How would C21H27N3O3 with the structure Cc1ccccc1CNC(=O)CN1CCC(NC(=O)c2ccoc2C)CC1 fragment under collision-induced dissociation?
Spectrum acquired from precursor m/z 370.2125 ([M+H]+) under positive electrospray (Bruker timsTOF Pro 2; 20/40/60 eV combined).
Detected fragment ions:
77.0391(2) (C6H5+)
96.0815(6) (C6H10N+)
105.0704(28) (C8H9+)
109.0289(100) (C6H5O2+)
178.0867(24) (C10H12NO2+)
192.1032(2) (C11H14NO2+)
221.1291(27) (C12H17N2O2+)
245.1654(6) (C15H21N2O+)
370.2136(88) (C21H28N3O3+)
Ion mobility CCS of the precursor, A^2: 199.0
